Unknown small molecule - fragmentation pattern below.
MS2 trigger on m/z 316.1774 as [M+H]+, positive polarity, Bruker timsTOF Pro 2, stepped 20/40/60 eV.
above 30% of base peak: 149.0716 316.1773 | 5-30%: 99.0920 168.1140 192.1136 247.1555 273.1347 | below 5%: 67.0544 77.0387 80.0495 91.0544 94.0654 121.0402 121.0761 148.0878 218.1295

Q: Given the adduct [M+H]+, what is the neutral mass? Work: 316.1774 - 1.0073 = 315.1701 Da.
My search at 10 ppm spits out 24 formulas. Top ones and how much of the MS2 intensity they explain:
C13H22FN5O3 -1.7 ppm, 93%
C16H21N5O2 +1.9 ppm, 100%
C14H26N3O3P -3.3 ppm, 99%
C8H26ClN9S -6.1 ppm, 92%
C9H26FN7S2 +8.3 ppm, 92%
Record: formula C16H21N5O2; mass accuracy +1.9 ppm; RDBE 9; chosen by fragment support.
Peak-by-peak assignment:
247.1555 C13H19N4O+, loss of C3H3NO
192.1136 C10H14N3O+, loss of C6H8N2O
168.1140 C8H14N3O+, loss of C8H8N2O
149.0716 C8H9N2O+, loss of C8H13N3O
99.0920 C5H11N2+, loss of C11H11N3O2
Identified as O=C(c1[nH]nc2c1CCCC2)N1CCN(Cc2ccon2)CC1 (molecular formula C16H21N5O2).
